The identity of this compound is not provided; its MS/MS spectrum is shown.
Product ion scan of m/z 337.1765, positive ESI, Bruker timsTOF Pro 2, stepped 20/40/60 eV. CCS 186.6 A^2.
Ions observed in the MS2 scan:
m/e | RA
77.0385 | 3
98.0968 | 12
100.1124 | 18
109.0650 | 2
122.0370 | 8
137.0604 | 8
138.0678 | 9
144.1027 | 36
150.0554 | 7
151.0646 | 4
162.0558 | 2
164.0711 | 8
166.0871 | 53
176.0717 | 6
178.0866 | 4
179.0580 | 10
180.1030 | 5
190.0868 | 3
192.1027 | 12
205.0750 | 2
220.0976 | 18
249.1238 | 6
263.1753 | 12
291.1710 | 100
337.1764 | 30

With [M+H]+ as the ion type, we get M = 337.1765 - 1.0073 = 336.1692.
The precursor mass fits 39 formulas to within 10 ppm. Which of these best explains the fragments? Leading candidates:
C10H24N8O3S 0.0 ppm, 86%
C17H24N2O5 +2.1 ppm, 100%
C11H25N6O4P +5.2 ppm, 86%
C15H21FN6O2 -5.3 ppm, 99%
C10H21FN8O4 +6.7 ppm, 92%
With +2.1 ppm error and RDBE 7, C17H24N2O5 fits the fragments better than the alternatives.
With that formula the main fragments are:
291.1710 C16H23N2O3+, loss of formic acid (or H2O + CO) (CH2O2)
220.0976 C12H14NO3+, loss of C5H11NO2
166.0871 C9H12NO2+, loss of C8H13NO3
144.1027 C7H14NO2+, loss of C10H11NO3
100.1124 C6H14N+, loss of C11H11NO5
Product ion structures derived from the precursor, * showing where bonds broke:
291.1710 *CN(CCC)C1CCN(c2cc(OC)cc(OC)c2)C1=O
220.0976 *C1CCN(c2cc(OC)cc(OC)c2)C1=O
166.0871 *CN(*)c1cc(OC)cc(OC)c1
144.1027 *CC(*)N(CCC)CC(=O)O
Record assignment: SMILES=CCCN(CC(=O)O)C1CCN(c2cc(OC)cc(OC)c2)C1=O; formula=C17H24N2O5
Stereochemistry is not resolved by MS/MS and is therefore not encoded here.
